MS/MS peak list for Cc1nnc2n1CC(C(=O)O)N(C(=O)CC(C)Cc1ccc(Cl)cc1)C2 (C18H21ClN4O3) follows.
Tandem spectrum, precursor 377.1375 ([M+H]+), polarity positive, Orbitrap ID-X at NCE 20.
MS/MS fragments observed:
m/z:
139.0977 183.0876 195.0571 333.1476 377.1370
Abund:
100 69 20 3 23
